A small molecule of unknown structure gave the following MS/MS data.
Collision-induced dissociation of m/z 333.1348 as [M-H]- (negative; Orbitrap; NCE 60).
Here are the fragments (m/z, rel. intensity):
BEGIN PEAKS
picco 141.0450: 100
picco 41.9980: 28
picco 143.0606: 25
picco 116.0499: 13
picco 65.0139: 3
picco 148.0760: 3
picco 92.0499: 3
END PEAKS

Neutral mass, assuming [M-H]-: 333.1348 + 1.0073 = 334.1421 Da.
We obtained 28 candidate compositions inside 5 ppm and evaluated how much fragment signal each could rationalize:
C14H19ClN8 -0.1 ppm, 84%
C12H15FN10O +1.9 ppm, 100%
C19H18N4O2 -2.7 ppm, 100%
C17H17F3N4 +4.6 ppm, 82%
C12H18N10S -4.7 ppm, 82%
Tie-break: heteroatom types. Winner C19H18N4O2 (-2.7 ppm, RDBE 13); runner-up C12H15FN10O needs more element kinds.
Working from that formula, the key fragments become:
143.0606 C9H7N2-, loss of C10H10N2O2
141.0450 C9H5N2-, loss of C10H12N2O2
116.0499 C8H6N-, loss of C11H11N3O2
41.9980 CNO-, loss of C18H17N3O; cyanate
Likely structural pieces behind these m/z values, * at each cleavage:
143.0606 *N=Cc1c[nH]c2ccccc12
141.0450 *N=Cc1c[nH]c2ccccc12
116.0499 *c1c[nH]c2ccccc12
Identified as N-(4-{[2-(1H-indol-3-ylmethylene)hydrazino]carbonyl}phenyl)propanamide (C19H18N4O2); SMILES: [nH]1cc(C=NNC(=O)c2ccc(NC(=O)CC)cc2)c2ccccc12
